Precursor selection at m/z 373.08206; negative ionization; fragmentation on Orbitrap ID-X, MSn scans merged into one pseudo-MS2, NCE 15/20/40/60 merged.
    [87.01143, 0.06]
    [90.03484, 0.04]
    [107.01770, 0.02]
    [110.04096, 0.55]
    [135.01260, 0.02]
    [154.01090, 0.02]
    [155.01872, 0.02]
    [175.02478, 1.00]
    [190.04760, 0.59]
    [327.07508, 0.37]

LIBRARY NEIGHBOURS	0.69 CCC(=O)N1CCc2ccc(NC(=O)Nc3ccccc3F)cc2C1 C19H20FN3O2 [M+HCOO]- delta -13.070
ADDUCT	[M+HCOO]-
FORMULA	C15H12F4N2O2
PRECURSOR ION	C16H13F4N2O4-
FRAGMENTS	327.07508 C15H11F4N2O2-, 175.02478 C7H4F3NO-, 110.04096 C6H5FN-
SMILES	COc1ccc(C(F)(F)F)cc1NC(=O)Nc1ccccc1F
